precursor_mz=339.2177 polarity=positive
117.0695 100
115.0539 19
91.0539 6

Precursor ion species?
[M+H]+
Calculate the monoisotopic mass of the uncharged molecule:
338.2107
Candidate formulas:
C16H31FO6 (-0.1 ppm), C10H24F2N10O (+0.5 ppm), C20H26N4O (-0.7 ppm), C12H30N6O3S (+1.2 ppm), C17H27FN4O2 (-4.1 ppm); 12 CHNOPSFCl formulas within 5 ppm
Neutral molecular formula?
C20H26N4O
Structure, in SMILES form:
CCCn1cnnc1C1CCN(C(=O)C2(c3ccccc3)CC2)CC1
Exam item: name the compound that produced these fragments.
1-(1-PHENYLCYCLOPROPANECARBONYL)-4-(4-PROPYL-4H-1,2,4-TRIAZOL-3-YL)PIPERIDINE
Which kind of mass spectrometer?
Orbitrap ID-X
Collision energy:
60% (normalized)
